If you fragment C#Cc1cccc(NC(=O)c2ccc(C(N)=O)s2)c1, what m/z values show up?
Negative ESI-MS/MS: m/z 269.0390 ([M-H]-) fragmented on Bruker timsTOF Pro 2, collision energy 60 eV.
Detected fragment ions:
peak_mz | RelativeIntensity
:-: | :-:
80.9793 | 10
82.9950 | 90
92.0132 | 9
126.0019 | 100
142.0312 | 6
